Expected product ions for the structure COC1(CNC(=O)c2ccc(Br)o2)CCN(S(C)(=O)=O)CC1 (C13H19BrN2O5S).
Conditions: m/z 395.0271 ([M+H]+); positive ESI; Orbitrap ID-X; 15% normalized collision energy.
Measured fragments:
Peak m/z,int,Annotation
174.058,0.281,C7H12NO2S+
255.997,0.119,C10H11BrNO2+
363.000,1.000,C12H16BrN2O4S+
